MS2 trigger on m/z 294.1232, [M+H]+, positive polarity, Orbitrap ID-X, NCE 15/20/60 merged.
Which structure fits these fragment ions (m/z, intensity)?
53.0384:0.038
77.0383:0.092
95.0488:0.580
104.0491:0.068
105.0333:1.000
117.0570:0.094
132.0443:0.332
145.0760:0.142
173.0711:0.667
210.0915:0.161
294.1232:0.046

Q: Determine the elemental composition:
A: C17H15N3O2
Q: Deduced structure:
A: Cc1noc(C(NC(=O)c2ccccc2)c2ccccc2)n1
